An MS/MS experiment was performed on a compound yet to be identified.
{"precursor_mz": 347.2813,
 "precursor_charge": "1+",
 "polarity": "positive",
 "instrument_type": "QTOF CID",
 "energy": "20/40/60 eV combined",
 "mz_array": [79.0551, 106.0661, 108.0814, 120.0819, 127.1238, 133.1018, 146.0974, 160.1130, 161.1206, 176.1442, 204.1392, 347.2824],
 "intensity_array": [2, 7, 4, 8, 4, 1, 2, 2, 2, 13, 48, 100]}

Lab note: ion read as [M+H]+, so M = 347.2813 - 1.0073 = 346.2740 Da.
Of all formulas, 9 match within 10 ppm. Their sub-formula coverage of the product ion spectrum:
C17H35FN4O2 -1.1 ppm, 7%
C20H34N4O +2.2 ppm, 100%
C13H31FN10 +6.7 ppm, 64%
Result: C20H34N4O explains the most MS/MS signal at +2.2 ppm, RDBE 6.
Here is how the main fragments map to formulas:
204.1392 C13H18NO+, loss of C7H17N3
176.1442 C12H18N+, loss of C8H17N3O
127.1238 C7H15N2+, loss of C13H20N2O
120.0819 C8H10N+, loss of C12H25N3O
106.0661 C7H8N+, loss of C13H27N3O
The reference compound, Cc1c(NCC(C)(C)C)cccc1C(=O)NCC1CN(C)CCN1C, has the formula C20H34N4O.
